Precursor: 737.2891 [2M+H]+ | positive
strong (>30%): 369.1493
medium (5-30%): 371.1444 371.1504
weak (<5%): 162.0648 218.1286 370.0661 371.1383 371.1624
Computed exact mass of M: 368.1404
What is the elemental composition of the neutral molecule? C20H21ClN4O
Determine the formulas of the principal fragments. 218.1286 C12H16N3O+
Annotation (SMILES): Cn1nc(C(C)(C)C)c2cc(C(=O)N3Cc4cccc(Cl)c4C3)cnc21
What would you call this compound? 2-{3-tert-butyl-1-methyl-1H-pyrazolo[3,4-b]pyridine-5-carbonyl}-4-chloro-2,3-dihydro-1H-isoindole
Instrument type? Bruker timsTOF Pro 2
Energy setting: 40 eV
CCS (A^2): 270.2
